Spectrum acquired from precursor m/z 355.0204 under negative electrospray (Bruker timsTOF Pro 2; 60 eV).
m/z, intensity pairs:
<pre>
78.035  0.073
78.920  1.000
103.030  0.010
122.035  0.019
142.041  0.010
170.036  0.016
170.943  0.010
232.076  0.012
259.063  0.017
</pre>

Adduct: [M-H]-
Neutral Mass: 356.0273
Formula: C16H13BrN4O
Fragments: 78.920 Br-; 78.035 C5H4N-
Diagnostic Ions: 78.920 = bromide
Smiles: Cc1cc(NC(=O)c2cccnc2)n(-c2cccc(Br)c2)n1
